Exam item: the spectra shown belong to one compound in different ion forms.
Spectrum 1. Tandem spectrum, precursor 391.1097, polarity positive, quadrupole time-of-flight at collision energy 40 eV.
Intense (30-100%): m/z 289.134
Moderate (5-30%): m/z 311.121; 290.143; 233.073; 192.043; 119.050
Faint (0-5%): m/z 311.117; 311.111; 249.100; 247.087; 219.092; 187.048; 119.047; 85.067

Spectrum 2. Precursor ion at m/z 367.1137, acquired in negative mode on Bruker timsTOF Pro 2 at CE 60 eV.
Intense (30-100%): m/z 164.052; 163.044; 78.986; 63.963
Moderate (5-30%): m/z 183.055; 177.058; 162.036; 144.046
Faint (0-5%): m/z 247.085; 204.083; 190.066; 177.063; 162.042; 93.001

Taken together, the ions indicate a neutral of 368.1205 from 391.1097 as [M+Na]+, 368.1210 from 367.1137 as [M-H]-.
Question: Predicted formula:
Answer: C17H21FN2O4S
Question: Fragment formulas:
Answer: from the [M+Na]+ precursor, 311.121 C15H20FN2O2S+, 311.117 C16H17FN2NaO2+, 311.111 C16H20FO3S+, 290.143 C16H19FN2O2+, 289.134 C16H18FN2O2+
Question: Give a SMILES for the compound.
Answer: O=C(c1cc2c(cc1F)NC(=O)CC2)N(C(C)CS(C)(=O)=O)C1CC1
